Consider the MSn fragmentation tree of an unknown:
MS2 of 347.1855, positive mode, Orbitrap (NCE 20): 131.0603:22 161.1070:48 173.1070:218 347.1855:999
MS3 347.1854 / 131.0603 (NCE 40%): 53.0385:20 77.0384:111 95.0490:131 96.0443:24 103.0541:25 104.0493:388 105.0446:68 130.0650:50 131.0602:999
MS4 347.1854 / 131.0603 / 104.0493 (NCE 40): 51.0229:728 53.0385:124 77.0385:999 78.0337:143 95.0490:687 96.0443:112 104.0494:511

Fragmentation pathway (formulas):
C21H23N4O+, minus C13H16N2O gives C8H7N2+, minus CHN gives C7H6N+
Q: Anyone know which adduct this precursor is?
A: [M+H]+
Q: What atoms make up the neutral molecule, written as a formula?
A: C21H22N4O
Q: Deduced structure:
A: CC(C)n1cnc2cc(CNC(=O)Cc3c[nH]c4ccccc34)ccc21
Q: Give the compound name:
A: 2-(1H-INDOL-3-YL)-N-{[1-(PROPAN-2-YL)-1H-1,3-BENZODIAZOL-5-YL]METHYL}ACETAMIDE
